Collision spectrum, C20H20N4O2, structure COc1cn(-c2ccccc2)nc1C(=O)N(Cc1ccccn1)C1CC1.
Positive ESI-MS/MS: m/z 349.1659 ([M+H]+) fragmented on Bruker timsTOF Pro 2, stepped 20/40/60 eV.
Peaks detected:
77.0387 7 C6H5+
103.0416 2 C7H5N+
104.0497 22 C7H6N+
186.0428 3 C10H6N2O2+
201.0667 100 C11H9N2O2+
349.1661 12 C20H21N4O2+
Collision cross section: 186.7
